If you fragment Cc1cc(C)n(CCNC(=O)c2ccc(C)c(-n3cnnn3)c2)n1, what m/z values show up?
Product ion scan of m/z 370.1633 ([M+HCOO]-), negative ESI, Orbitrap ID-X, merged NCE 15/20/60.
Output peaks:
44.998 : 15 / 95.061 : 48 / 131.061 : 10 / 170.072 : 4 / 186.066 : 5 / 200.082 : 5 / 296.151 : 7 / 324.157 : 100.
